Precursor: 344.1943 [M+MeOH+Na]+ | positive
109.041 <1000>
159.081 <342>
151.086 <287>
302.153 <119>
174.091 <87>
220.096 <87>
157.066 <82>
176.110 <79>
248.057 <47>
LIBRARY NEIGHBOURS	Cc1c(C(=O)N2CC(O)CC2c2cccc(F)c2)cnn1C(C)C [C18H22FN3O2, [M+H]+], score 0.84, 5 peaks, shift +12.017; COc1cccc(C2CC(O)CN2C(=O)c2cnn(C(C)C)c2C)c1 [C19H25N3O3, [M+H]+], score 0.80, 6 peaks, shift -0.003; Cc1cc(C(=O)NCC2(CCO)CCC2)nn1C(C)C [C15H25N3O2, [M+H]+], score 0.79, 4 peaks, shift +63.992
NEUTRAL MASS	289.1790
FORMULA	C16H23N3O2
GROUPS	amide, piperidine, pyrazole
SMILES	O=C(c1cc(C2CC2)[nH]n1)N1CCC2(CCOCC2)CC1
INSTRUMENT	Bruker timsTOF Pro 2
COLLISION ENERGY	40 eV
CCS	184.0
